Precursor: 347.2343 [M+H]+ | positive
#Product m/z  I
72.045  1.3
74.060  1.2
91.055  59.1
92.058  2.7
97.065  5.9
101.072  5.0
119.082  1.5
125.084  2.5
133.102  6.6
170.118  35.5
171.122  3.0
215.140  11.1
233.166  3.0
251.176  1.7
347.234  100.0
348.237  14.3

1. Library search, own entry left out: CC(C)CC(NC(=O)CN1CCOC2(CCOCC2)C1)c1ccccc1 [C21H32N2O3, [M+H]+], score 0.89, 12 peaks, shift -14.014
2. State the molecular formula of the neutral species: C20H30N2O3
3. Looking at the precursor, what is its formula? C20H31N2O3+
4. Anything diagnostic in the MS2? 91.055 = benzyl/tropylium
5. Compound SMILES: CCCC(NC(=O)CN1CCOC2(CCOCC2)C1)c1ccccc1
6. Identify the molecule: 2-{1,9-dioxa-4-azaspiro[5.5]undecan-4-yl}-N-(1-phenylbutyl)acetamide
7. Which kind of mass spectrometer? Bruker timsTOF Pro 2
8. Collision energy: stepped 20/40/60 eV
9. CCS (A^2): 191.9
